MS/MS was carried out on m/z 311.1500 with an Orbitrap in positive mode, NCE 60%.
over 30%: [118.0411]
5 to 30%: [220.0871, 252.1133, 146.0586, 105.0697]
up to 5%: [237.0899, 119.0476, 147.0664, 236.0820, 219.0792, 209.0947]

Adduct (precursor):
[M+H]+
Calculate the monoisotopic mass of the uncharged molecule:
310.1430
Formula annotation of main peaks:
146.0586 C7H6N4+, 118.0411 C8H6O+, 105.0697 C8H9+
Which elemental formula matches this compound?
C17H18N4O2
Please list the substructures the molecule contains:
methoxy; aniline nitrogen; benzene ring; pyridine; pyrimidine
Deduced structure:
COc1ccccc1C(CNc1ncnc2cnccc12)OC
